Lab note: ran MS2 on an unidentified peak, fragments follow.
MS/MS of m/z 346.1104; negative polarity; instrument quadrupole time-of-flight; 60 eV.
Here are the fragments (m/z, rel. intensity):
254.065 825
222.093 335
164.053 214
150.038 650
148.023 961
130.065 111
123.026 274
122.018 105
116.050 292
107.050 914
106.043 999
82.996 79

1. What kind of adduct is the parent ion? [M-H]-
2. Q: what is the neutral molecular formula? C18H21NO4S
3. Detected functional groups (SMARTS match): carboxylic acid, alcohol, methoxy, tertiary amine, benzene ring, pyrrolidine, thiophene
4. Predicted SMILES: COc1cccc(C(C(=O)O)N2CC(CO)C(c3ccsc3)C2)c1
